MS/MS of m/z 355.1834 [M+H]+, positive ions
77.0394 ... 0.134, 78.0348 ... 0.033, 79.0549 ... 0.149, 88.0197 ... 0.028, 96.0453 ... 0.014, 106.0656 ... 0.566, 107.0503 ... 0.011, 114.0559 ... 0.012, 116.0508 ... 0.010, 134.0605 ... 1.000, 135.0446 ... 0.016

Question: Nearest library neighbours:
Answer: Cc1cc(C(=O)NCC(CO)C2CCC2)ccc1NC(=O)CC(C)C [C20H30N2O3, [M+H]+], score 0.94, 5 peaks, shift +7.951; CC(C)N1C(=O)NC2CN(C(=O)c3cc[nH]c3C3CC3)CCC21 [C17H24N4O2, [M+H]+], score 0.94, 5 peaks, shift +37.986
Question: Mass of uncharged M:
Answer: 354.1755
Question: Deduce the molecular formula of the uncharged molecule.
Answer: C18H24F2N2O3
Question: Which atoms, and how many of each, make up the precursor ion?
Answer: C18H25F2N2O3+
Question: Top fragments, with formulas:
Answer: 134.0605 C8H8NO+; 106.0656 C7H8N+; 77.0394 C3H6FO+
Question: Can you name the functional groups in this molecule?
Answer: amide, benzene ring, pyrrolidine
Question: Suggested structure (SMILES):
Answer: Cc1cc(C(=O)N2CCC(OC(F)F)C2)ccc1NC(=O)CC(C)C
Question: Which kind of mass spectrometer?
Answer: Bruker timsTOF Pro 2
Question: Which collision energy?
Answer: 60 eV
Question: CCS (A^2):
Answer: 192.8
